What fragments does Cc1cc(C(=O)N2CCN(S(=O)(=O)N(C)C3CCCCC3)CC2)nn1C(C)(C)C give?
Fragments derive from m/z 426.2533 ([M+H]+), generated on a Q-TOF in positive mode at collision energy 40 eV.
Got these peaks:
strong (>30%): 195.1248 [C9H15N4O+]
medium (5-30%): 109.0398 [C5H5N2O+] 87.0916 [C4H11N2+] 152.0824 [C7H10N3O+] 288.1122 [C10H18N5O3S+]
weak (<5%): 140.0824 180.0805
CCS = 201.7
